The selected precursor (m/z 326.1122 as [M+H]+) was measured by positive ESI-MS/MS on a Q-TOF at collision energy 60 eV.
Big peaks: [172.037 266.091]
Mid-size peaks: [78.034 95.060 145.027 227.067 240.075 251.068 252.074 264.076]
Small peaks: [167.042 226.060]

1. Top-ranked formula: C15H14F3N3O2
2. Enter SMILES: C(=O)(OC)C1CCc2nnc(-c3cccc(C(F)(F)F)c3)n2C1
